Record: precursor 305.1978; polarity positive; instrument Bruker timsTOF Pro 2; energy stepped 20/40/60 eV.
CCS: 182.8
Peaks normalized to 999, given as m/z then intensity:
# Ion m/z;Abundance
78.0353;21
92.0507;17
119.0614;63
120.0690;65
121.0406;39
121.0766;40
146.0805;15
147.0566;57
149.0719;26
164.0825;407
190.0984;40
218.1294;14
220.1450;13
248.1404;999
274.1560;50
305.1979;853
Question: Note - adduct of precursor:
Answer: [M+H]+
Question: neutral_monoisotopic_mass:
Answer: 304.1899
Question: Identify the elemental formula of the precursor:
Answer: C16H25N4O2+
Question: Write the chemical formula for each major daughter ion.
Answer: 248.1404 C13H18N3O2+, 164.0825 C8H10N3O+, 147.0566 C8H7N2O+, 120.0690 C7H8N2+, 119.0614 C7H7N2+
Question: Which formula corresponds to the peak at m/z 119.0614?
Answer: C7H7N2+
Question: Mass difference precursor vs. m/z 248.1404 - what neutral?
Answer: C3H7N
Question: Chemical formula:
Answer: C16H24N4O2
Question: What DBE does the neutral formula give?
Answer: 7
Question: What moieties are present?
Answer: amide; tertiary amine; aniline nitrogen; pyridine; piperazine
Question: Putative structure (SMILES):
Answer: CN1CCN(c2cc(C(=O)NC3CCCOC3)ccn2)CC1
